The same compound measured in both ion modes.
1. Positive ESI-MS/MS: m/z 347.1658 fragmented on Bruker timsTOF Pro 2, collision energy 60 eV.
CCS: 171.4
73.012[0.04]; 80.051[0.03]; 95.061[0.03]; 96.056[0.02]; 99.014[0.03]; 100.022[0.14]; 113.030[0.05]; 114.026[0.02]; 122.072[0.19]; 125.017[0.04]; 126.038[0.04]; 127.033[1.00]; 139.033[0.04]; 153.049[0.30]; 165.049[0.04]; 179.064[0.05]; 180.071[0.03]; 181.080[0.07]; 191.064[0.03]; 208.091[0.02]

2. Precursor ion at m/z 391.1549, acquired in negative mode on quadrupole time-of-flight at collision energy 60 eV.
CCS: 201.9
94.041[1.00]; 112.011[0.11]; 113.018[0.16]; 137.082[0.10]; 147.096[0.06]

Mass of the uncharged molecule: 346.1585 from 347.1658 as [M+H]+; 346.1567 from 391.1549 as [M+HCOO]-.
- Formula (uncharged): C16H22N6OS
- Which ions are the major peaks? from the [M+H]+ precursor, 181.080 C9H13N2S+, 153.049 C7H9N2S+, 127.033 C5H7N2S+, 122.072 C6H8N3+, 100.022 C4H6NS+
- Structure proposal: Cc1csc(N2CCC(C(=O)NCCNc3ncccn3)CC2)n1
